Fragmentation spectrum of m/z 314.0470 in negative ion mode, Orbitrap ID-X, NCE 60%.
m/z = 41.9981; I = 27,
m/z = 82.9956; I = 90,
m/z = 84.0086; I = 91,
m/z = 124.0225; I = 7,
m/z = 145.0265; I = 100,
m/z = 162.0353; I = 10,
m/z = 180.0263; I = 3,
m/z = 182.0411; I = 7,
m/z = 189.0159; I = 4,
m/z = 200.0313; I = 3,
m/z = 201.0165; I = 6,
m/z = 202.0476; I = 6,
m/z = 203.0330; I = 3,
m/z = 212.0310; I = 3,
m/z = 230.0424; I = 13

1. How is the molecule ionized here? [M-H]-
2. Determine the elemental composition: C14H12F3NO2S
3. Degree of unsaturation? 8
4. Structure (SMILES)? C(NC(=O)c1cccc(C(F)(F)F)c1)C(O)c1cccs1
